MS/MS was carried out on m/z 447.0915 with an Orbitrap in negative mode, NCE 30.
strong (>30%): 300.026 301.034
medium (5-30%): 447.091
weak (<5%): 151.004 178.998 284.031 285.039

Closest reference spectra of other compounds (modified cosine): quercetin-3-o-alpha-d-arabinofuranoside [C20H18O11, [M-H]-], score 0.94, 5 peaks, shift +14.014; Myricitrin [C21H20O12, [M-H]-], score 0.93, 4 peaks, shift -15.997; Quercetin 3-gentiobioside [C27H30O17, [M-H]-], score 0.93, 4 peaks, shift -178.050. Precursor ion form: [M-H]-. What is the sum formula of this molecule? C21H20O11. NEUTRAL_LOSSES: C6H10O4 (an anhydro-deoxyhexose) to 301.034. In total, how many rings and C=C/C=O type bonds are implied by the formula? 12. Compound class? Phenylpropanoids and polyketides > Flavonoids > Flavonoid glycosides. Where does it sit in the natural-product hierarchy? Shikimates and Phenylpropanoids / Flavonoids. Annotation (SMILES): CC1OC(Oc2c(-c3ccc(O)c(O)c3)oc3cc(O)cc(O)c3c2=O)C(O)C(O)C1O. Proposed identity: quercitrin. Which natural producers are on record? Hypericum perforatum, Malus pumila, among others.
